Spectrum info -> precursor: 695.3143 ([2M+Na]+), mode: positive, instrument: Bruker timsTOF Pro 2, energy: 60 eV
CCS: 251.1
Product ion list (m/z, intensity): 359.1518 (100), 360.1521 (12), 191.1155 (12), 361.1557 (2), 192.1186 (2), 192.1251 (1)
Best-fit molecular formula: C16H24N4O2S. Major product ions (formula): 191.1155 C9H16N2NaO+. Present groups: amide; urea; thiazole. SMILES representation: C1CC1C(=O)N1CCCN(C(=O)NCc2nc(C)c(C)s2)CC1.
